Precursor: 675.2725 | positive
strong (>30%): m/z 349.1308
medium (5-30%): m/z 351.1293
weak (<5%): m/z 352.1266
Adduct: [2M+Na]+
Formula: C14H22N4O3S
Instrument: Bruker timsTOF Pro 2
Collision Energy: 40 eV
Ccs: 247.9
